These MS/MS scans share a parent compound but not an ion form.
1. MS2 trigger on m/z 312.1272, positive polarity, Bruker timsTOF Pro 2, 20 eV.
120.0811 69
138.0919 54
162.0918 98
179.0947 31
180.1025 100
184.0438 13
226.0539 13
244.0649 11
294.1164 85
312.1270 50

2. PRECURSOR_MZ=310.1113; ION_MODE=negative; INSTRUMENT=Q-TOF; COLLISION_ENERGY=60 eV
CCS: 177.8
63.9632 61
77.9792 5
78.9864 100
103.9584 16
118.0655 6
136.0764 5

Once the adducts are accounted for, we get 311.1199 from 312.1272 as [M+H]+, 311.1186 from 310.1113 as [M-H]-.
Q: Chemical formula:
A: C15H21NO4S
Q: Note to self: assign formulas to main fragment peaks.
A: from the [M-H]- precursor, 118.0655 C8H8N-, 103.9584 C2O3S-, 78.9864 CH3O2S-, 77.9792 CH2O2S-, 63.9632 O2S-
Q: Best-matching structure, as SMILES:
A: O=C(CS(=O)(=O)C1CCCC1)Nc1ccc(CCO)cc1
Q: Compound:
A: 2-(cyclopentanesulfonyl)-N-[4-(2-hydroxyethyl)phenyl]acetamide
